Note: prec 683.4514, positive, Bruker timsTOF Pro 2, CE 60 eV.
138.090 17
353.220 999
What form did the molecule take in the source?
[2M+Na]+
Monoisotopic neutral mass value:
330.2307
What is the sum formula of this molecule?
C20H30N2O2
Assign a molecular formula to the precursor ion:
C40H60N4NaO4+
Which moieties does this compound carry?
alcohol, urea, benzene ring
Connectivity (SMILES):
CN(CC1CC(O)C1)C(=O)NCC1(Cc2ccccc2)CCCC1
